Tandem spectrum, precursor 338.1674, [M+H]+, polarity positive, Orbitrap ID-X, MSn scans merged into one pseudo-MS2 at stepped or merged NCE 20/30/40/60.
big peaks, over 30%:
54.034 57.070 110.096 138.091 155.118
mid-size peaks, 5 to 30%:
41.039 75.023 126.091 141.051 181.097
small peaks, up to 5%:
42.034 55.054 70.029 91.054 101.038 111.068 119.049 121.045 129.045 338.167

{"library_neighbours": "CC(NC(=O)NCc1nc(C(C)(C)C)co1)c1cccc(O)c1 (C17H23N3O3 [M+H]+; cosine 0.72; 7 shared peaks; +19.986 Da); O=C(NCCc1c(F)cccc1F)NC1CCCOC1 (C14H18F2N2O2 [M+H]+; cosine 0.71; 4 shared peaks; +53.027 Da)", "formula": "C17H21F2N3O2", "diagnostic_ions": "91.054 = benzyl/tropylium; 57.070 = butyl cation", "smiles": "CC(NC(=O)NCc1nc(C(C)(C)C)co1)c1cccc(F)c1F"}
